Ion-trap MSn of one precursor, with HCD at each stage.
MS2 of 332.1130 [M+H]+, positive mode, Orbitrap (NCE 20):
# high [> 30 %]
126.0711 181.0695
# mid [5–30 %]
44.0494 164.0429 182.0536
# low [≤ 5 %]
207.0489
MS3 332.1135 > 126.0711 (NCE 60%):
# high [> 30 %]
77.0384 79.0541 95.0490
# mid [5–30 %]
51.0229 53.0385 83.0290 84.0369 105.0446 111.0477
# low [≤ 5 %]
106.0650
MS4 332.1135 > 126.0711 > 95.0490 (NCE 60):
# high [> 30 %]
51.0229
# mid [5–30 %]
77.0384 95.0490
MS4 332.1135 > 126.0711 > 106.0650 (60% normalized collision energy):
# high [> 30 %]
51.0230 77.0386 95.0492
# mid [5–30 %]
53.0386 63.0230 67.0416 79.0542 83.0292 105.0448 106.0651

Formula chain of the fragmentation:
C13H14F4N5O+ -(C6H5F3N4O)-> C7H9FN+ -(FH)-> C7H8N+
Question: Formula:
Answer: C13H13F4N5O
Question: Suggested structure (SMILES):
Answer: Cc1cccc(NC(=O)NC(C)c2nc(C(F)(F)F)n[nH]2)c1F
